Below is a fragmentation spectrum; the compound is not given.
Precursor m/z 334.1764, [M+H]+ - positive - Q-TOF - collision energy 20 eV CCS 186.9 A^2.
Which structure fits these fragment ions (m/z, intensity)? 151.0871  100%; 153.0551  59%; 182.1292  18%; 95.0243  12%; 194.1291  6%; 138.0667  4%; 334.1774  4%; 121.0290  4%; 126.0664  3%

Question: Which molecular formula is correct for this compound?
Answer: C17H23N3O4
Question: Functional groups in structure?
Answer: ester, amide, methoxy, furan, pyrazole
Question: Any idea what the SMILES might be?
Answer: COC(=O)c1cc(CN(C)C(=O)c2cnn(C(C)(C)C)c2)oc1C
